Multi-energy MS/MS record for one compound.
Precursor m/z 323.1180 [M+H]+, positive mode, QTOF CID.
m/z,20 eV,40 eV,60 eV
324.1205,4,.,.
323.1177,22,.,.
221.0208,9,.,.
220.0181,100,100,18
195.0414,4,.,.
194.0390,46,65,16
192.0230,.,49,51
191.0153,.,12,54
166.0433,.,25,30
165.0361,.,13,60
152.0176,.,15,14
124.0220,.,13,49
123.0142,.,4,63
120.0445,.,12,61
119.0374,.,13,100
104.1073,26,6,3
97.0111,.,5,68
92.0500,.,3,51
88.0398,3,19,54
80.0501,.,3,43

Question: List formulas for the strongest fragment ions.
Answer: 220.0181 C9H6N3O2S+, 194.0390 C8H8N3OS+, 192.0230 C8H6N3OS+, 166.0433 C7H8N3S+, 104.1073 C5H14NO+, 92.0500 C6H6N+, 88.0398 C3H6NO2+, 80.0501 C5H6N+
Question: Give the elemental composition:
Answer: C14H18N4O3S
Question: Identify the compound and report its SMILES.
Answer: CC(C)N(CCO)C(=O)Nc1nnc(C=Cc2ccco2)s1
